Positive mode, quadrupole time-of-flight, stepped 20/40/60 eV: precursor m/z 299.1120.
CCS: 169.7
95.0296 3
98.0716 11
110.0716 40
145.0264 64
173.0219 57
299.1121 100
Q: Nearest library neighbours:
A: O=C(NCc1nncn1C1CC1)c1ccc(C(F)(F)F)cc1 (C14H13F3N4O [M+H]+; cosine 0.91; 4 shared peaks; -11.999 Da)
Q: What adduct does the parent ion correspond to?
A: [M+H]+
Q: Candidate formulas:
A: C13H13F3N4O (+1.9 ppm), C10H15ClN8O (-3.4 ppm), C11H19FO8 (-5.6 ppm); 38 CHNOPSFCl formulas within 10 ppm
Q: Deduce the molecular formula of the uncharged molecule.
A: C13H13F3N4O
Q: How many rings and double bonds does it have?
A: 8
Q: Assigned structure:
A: Cc1nnc(CNC(=O)c2ccc(C(F)(F)F)cc2)n1C
